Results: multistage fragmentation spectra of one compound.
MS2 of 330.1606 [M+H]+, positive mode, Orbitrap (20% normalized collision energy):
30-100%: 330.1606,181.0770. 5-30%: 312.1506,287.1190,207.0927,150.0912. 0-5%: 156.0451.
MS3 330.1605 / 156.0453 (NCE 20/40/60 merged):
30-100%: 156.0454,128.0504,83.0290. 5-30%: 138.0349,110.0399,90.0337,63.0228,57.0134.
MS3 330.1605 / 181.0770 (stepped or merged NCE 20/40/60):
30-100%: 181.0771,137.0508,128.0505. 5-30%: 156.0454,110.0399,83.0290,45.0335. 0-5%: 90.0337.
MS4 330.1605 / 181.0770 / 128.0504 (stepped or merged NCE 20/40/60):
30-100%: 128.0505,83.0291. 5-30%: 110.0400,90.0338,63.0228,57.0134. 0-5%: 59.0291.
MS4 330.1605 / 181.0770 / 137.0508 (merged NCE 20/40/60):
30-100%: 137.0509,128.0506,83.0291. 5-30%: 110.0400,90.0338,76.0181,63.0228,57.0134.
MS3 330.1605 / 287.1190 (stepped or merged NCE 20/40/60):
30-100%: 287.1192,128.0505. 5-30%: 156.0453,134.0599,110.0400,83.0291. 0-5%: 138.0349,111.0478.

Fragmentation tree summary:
C18H21FN3O2+, minus C9H11NO gives C9H10FN2O+, minus C2H4O gives C7H6FN2+
C18H21FN3O2+, minus C2H5N gives C16H16FN2O2+
FORMULA: C18H20FN3O2
SMILES: COc1ccccc1N1CCN(C(=O)c2ccc(F)c(C)n2)CC1
